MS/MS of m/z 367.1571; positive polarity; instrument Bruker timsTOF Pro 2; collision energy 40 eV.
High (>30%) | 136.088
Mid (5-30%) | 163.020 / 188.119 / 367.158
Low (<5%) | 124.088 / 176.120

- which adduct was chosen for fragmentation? [M+H]+
- What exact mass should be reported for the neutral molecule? 366.1492
- Write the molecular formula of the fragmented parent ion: C20H20FN4O2+
- From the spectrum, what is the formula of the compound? C20H19FN4O2
- Groups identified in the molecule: amide; aniline nitrogen; benzene ring; piperidine; pyrrolidine; furan; pyrimidine
- Canonical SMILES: Cc1cc(N2CC3C(C2)C3NC(=O)c2cc3cc(F)ccc3o2)nc(C)n1
